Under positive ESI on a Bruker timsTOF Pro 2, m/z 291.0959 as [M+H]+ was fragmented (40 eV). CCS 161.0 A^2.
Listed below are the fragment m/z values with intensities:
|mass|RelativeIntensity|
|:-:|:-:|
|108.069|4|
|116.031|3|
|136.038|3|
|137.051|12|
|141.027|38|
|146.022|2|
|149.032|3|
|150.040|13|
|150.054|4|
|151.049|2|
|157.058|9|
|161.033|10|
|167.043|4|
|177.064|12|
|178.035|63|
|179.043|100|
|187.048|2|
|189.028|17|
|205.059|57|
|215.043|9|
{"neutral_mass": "290.0878", "formula": "C12H13F3N2O3", "smiles": "C=CCOC(C)C(=O)Nc1cc(C(F)(F)F)c[nH]c1=O"}
